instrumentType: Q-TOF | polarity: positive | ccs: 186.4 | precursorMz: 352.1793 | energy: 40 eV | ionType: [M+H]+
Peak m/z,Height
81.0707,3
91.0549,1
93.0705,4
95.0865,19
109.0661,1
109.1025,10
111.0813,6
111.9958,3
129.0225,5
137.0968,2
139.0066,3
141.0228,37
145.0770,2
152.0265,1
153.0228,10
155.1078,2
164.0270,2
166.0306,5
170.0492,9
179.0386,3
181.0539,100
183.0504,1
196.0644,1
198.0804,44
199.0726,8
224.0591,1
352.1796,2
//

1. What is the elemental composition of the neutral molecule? C18H26ClN3O2
2. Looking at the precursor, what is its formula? C18H27ClN3O2+
3. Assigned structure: CCC1CC(CC(=O)NC2CCN(c3ncccc3Cl)C2)CCO1
